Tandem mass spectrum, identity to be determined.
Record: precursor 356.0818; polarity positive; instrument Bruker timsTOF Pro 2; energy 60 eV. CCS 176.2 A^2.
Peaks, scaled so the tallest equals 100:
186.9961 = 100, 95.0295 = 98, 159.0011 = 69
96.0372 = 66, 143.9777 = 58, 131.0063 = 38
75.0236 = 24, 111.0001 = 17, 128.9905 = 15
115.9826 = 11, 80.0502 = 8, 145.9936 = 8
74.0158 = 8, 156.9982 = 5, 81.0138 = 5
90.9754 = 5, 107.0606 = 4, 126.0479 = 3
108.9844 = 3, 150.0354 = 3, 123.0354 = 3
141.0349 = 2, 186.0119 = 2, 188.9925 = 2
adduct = [M+H]+
fragments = 186.9961 C8H5ClFO2+; 159.0011 C7H5ClFO+; 131.0063 C6H5ClF+; 128.9905 C6H3ClF+; 115.9826 C5H2ClF+; 111.0001 C6H4Cl+; 96.0372 C6H5F+; 95.0295 C6H4F+
formula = C15H15ClFN3O4
rdbe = 9
name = 3-chloro-2-fluoro-5-methoxy-N-[(3S,4S)-4-(1H-pyrazol-4-yloxy)oxolan-3-yl]benzamide
smiles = COc1cc(Cl)c(F)c(C(=O)NC2COCC2Oc2cn[nH]c2)c1
